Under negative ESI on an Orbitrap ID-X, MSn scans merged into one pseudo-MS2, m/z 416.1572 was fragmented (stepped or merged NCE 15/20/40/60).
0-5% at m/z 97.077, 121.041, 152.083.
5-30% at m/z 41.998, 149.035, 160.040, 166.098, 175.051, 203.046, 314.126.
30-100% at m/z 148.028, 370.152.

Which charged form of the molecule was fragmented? [M+HCOO]-. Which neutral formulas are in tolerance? C14H26FNO9 (-0.4 ppm), C16H29ClF2NO2P (-0.7 ppm), C18H21N5O4 (-1.0 ppm), C11H27ClN7O3P (-3.1 ppm), C17H24F2N3O2P (+4.2 ppm); 35 CHNOPSFCl formulas within 5 ppm. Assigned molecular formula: C18H21N5O4. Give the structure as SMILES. Cc1noc(C2CCN(C(=O)Nc3ccc4c(c3)NC(=O)C(C)O4)CC2)n1.
